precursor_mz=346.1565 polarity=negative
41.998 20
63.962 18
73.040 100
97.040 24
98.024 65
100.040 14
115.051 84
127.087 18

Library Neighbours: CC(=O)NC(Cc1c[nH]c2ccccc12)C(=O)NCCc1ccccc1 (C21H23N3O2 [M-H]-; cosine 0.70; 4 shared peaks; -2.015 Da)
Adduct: [M-H]-
Formula: C18H22FN3O3
Fragments: 127.087 C6H11N2O-, 115.051 C4H7N2O2-, 100.040 C4H6NO2-, 98.024 C4H4NO2-, 97.040 C4H5N2O-, 41.998 CNO-
Diagnostic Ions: 41.998 = cyanate
Smiles: CC(=O)NC(Cc1c[nH]c2cc(F)ccc12)C(=O)N1CCC(CO)C1
Instrument: Orbitrap ID-X
Collision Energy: 60% (normalized)
